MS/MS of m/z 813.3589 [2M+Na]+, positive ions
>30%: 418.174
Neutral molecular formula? C22H25N3O4
Product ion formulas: 418.174 C22H25N3NaO4+
Which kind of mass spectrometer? Bruker timsTOF Pro 2
CE: 40 eV
Collision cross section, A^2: 289.2
